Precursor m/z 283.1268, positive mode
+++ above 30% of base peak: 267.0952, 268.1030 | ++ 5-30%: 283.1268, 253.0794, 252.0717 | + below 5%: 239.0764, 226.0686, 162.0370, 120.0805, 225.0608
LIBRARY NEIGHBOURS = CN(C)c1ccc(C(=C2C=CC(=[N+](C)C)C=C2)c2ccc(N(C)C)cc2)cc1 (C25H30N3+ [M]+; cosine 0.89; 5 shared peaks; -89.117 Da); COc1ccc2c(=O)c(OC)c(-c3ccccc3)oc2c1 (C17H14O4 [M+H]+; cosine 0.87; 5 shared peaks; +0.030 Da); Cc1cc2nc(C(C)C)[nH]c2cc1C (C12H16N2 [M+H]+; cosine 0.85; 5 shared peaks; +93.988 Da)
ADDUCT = [M]+
FORMULA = C17H19N2S+
FRAGMENTS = 268.1030 C16H16N2S+, 267.0952 C16H15N2S+, 253.0794 C15H13N2S+, 252.0717 C15H12N2S+
CLASS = Benzothiazoles
NAME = 4-(3,6-dimethyl-2,3-dihydro-1,3-benzothiazol-2-ylidene)-N,N-dimethylcyclohexa-2,5-dien-1-iminium
SMILES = Cc1ccc2c(c1)sc(-c1ccc(N(C)C)cc1)[n+]2C
INSTRUMENT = Orbitrap ID-X
COLLISION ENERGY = NCE 60%
